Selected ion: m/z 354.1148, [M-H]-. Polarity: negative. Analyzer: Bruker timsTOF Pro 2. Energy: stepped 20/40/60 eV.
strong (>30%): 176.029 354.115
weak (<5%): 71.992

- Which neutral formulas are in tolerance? C18H20F3NOS (+0.9 ppm), C16H17N7OS (+1.5 ppm), C13H18FN7O2S (-1.7 ppm); 78 CHNOPSFCl formulas within 10 ppm
- Deduce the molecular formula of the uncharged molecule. C16H17N7OS
- Can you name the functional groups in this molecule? urea, pyridine, thiazole
- Enter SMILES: Cn1c(CNC(=O)Nc2nc(-c3cccnc3)cs2)nnc1C1CC1
